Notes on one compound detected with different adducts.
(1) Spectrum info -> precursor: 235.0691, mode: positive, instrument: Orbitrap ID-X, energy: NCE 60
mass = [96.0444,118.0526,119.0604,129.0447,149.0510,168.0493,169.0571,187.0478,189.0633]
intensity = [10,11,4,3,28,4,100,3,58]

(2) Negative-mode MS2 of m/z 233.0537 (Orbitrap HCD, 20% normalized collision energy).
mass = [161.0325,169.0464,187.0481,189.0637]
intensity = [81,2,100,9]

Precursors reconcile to 234.0618 from 235.0691 as [M+H]+, 234.0610 from 233.0537 as [M-H]-.
Question: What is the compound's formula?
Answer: C9H9F3N2O2
Question: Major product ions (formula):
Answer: from the [M+H]+ precursor, 189.0633 C8H8F3N2+, 169.0571 C8H7F2N2+, 168.0493 C8H6F2N2+, 149.0510 C8H6FN2+, 118.0526 C7H6N2+
Question: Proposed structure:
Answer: O=C(O)C1CCCn2cc(C(F)(F)F)nc21
